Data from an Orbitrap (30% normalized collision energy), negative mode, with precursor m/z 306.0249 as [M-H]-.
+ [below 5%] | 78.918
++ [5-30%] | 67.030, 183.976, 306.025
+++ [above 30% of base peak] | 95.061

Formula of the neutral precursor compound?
C13H14BrN3O
Substructure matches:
amide; benzene ring; pyrazole; aryl bromide
Elucidated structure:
CCn1cc(C(=O)Nc2ccc(Br)c(C)c2)cn1
Name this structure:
N-(4-bromo-3-methylphenyl)-1-ethyl-1H-pyrazole-4-carboxamide
